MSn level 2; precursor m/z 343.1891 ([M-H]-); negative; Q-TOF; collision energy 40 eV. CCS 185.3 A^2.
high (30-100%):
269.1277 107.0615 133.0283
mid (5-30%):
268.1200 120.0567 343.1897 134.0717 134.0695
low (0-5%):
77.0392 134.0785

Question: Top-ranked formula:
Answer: C17H24N6O2
Question: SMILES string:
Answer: CN1CCOC(CNC(=O)c2n[nH]c3c2CCC3)C1c1cncn1C
